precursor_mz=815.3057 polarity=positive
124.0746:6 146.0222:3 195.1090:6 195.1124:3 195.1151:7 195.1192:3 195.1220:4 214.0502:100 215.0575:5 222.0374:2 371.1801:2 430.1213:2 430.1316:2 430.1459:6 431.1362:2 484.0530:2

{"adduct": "[2M+H]+", "formula": "C22H21N3O5", "fragments": "214.0502 C12H8NO3+, 195.1124 C10H15N2O2+, 146.0222 C8H4NO2+, 124.0746 C7H10NO+", "smiles": "C(=O)(Nc1ccc(OC)cc1)C(C)NC(=O)c1ccccc1NC(=O)c1ccco1", "instrument": "Bruker timsTOF Pro 2", "collision_energy": "60 eV", "ccs": "267.2"}
